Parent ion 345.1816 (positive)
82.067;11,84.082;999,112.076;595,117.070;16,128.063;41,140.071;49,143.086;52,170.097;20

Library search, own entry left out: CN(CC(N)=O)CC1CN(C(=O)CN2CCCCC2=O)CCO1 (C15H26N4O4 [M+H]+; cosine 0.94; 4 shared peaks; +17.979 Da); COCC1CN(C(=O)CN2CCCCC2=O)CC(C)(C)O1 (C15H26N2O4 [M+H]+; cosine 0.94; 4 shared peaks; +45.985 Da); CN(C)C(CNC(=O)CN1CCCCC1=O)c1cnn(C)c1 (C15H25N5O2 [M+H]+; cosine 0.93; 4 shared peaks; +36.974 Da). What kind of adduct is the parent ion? [M+H]+. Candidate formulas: C19H24N2O4 (+2.1 ppm), C9H22F2N8O4 (+3.2 ppm), C19H24F4O (-5.8 ppm), C13H29ClN2O6 (+8.5 ppm); 53 CHNOPSFCl formulas within 10 ppm. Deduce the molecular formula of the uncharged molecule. C19H24N2O4. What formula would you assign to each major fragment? 143.086 C11H11+, 112.076 C6H10NO+, 84.082 C5H10N+. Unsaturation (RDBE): 9. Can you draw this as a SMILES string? O=C(O)c1ccccc1C1CCN(C(=O)CN2CCCCC2=O)CC1. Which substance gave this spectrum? 2-{1-[2-(2-oxopiperidin-1-yl)acetyl]piperidin-4-yl}benzoic acid. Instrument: Bruker timsTOF Pro 2. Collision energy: 60 eV. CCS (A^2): 183.7.
